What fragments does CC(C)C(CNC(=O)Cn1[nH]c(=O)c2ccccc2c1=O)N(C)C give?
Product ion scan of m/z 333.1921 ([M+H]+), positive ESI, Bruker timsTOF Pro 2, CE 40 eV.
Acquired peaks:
69.070 [5] / 100.113 [4] / 129.034 [3] / 130.029 [57] / 148.040 [22] /
163.051 [14] / 175.051 [100] / 203.046 [54] / 220.072 [8]
CCS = 183.6
